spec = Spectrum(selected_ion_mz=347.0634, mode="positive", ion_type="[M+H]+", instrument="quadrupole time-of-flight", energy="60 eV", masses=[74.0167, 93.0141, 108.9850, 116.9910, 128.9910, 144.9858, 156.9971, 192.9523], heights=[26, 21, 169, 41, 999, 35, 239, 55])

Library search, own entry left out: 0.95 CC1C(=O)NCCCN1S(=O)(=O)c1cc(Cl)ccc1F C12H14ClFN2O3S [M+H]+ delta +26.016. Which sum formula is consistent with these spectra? C14H16ClFN2O3S. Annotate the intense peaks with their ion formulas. 192.9523 C6H3ClFO2S+. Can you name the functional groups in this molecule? amide; sulfonamide; benzene ring; pyrrolidine; aryl fluoride; aryl chloride. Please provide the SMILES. O=C(NC1CC1)C1CCCN1S(=O)(=O)c1cc(Cl)ccc1F.
